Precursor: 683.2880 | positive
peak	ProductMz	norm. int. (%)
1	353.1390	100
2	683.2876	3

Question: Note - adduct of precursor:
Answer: [2M+Na]+
Question: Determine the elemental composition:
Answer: C17H19FN4O2
Question: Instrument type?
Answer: Bruker timsTOF Pro 2
Question: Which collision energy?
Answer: 20 eV
Question: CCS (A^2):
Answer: 244.3
